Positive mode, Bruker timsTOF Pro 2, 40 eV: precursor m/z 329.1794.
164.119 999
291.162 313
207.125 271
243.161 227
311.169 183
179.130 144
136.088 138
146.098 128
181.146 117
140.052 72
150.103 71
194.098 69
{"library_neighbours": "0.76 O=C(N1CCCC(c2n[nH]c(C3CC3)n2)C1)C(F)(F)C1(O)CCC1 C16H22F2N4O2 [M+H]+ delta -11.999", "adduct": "[M+H]+", "formula": "C15H22F2N4O2", "fragments": "311.169 C15H21F2N4O+, 194.098 C8H14F2NO2+, 146.098 C7H13FNO+", "groups": "amide; alcohol; piperidine", "smiles": "CCc1nc(C2CCN(C(=O)C(F)(F)C3(O)CCC3)CC2)n[nH]1"}
